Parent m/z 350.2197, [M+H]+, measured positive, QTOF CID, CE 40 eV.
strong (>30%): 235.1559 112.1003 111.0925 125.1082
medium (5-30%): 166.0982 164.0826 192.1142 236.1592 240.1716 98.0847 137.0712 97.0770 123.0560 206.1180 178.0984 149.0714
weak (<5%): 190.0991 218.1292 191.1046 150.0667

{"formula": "C17H27N5O3", "name": "2-{4-[(6-methoxypyridazin-3-yl)methyl]piperazin-1-yl}-1-(morpholin-4-yl)propan-1-one", "smiles": "COc1ccc(CN2CCN(C(C)C(=O)N3CCOCC3)CC2)nn1"}
